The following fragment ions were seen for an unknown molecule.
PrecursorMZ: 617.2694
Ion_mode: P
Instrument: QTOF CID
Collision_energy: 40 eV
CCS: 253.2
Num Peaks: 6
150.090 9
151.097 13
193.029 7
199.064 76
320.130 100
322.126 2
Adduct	[2M+Na]+
Neutral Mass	297.1399
Formula	C15H23NO3S
Rdbe	5
Groups	amide; methoxy; benzene ring
Smiles	COc1cccc(CS(=O)C(C)C(=O)NC(C)(C)C)c1
